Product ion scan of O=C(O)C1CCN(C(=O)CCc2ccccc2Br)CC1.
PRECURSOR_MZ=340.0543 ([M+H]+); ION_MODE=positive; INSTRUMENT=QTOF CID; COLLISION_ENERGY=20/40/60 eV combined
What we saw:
Strong [over 30%]: [104.063 [C8H8+] 112.077 [C6H10NO+] 130.087 [C6H12NO2+] 340.055 [C15H19BrNO3+]]
Medium [5 to 30%]: [78.046 [C6H6+] 84.082 [C5H10N+] 103.055 [C8H7+] 168.965 [C7H6Br+] 170.964 182.981 [C8H8Br+]]
Weak [up to 5%]: [77.040 [C6H5+] 90.048 [C7H6+] 94.066 [C6H8N+]]
CCS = 165.9
